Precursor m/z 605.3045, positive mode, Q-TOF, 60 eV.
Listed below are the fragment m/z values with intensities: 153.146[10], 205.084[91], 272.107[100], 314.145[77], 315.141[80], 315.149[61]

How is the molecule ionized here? [2M+Na]+. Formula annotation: C15H21N3O3. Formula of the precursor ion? C30H42N6NaO6+. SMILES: CC(C)Oc1cccc(C(=O)NC2CCCCNC2=O)n1.
